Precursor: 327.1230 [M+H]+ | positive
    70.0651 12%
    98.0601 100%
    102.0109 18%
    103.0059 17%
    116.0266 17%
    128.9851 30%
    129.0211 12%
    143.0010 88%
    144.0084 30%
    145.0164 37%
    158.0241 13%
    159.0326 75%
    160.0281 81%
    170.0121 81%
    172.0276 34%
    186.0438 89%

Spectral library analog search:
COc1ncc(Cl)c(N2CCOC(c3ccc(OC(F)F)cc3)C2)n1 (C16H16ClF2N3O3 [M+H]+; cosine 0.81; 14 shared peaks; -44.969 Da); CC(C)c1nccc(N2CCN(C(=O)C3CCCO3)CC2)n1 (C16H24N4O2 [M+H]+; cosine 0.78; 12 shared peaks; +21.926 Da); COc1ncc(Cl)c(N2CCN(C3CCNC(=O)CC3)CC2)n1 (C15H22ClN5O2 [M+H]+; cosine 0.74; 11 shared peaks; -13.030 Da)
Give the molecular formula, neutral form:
C14H19ClN4O3
Which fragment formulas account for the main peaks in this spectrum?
186.0438 C7H9ClN3O+, 170.0121 C6H5ClN3O+, 160.0281 C5H7ClN3O+, 143.0010 C5H4ClN2O+, 98.0601 C5H8NO+
Suggested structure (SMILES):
COc1ncc(Cl)c(N2CCN(C(=O)C3CCCO3)CC2)n1
Instrument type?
Bruker timsTOF Pro 2
Collision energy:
60 eV
Collision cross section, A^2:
171.9
